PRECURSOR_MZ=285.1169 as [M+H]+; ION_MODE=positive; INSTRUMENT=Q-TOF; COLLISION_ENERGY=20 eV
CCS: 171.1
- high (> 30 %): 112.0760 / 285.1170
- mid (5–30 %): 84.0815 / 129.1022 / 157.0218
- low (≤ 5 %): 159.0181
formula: C14H18ClFN2O
smiles: c1cc(C(C)NC(=O)C2CCNCC2)cc(F)c1Cl
